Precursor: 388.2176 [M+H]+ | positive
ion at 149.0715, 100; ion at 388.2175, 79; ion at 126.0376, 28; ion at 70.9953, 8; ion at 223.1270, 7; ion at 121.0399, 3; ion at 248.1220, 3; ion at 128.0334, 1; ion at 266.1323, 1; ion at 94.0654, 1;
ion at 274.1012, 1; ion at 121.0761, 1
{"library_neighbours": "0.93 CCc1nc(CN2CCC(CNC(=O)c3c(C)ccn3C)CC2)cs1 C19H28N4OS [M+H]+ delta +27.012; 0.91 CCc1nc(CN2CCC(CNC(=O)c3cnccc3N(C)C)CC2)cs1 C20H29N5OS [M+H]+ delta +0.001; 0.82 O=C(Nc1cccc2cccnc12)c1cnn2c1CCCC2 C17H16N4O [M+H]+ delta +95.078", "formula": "C20H29N5OS", "smiles": "CCc1nc(CN2CCC(CNC(=O)c3cnn4c3CCCC4)CC2)cs1", "instrument": "Bruker timsTOF Pro 2", "collision_energy": "20/40/60 eV combined", "ccs": "197.7"}
